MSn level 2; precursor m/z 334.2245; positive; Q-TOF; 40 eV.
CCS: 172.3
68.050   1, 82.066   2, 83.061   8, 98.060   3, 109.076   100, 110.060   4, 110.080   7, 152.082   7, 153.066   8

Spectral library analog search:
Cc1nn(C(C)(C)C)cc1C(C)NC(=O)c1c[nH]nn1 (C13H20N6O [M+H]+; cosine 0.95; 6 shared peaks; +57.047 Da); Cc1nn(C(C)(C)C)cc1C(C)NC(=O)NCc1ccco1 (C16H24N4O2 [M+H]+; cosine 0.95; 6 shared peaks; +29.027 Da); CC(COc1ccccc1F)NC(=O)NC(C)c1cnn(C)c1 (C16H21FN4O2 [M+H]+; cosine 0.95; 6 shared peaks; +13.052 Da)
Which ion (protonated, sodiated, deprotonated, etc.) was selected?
[M+H]+
Give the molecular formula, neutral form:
C17H27N5O2
What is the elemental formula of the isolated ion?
C17H28N5O2+
Please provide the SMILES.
Cc1nn(C(C)(C)C)cc1C(C)NC(=O)NCc1c(C)noc1C
